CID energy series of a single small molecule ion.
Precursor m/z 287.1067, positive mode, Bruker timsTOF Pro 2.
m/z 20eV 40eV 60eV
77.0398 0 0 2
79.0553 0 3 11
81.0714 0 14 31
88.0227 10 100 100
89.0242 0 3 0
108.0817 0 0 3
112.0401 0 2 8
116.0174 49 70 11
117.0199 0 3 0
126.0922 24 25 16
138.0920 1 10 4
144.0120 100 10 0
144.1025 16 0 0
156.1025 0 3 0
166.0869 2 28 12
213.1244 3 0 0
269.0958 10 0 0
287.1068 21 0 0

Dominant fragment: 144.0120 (C5H6NO2S+) at low energy, 88.0227 (C3H6NS+) at high energy.
Q: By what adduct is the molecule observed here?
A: [M+H]+
Q: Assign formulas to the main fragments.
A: 166.0869 C9H12NO2+, 144.1025 C7H14NO2+, 144.0120 C5H6NO2S+, 126.0922 C7H12NO+, 116.0174 C4H6NOS+, 88.0227 C3H6NS+, 81.0714 C6H9+, 79.0553 C6H7+
Q: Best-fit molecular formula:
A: C12H18N2O4S
Q: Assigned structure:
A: O=C(CN1CSCC1=O)NC1CCC(C(=O)O)CC1
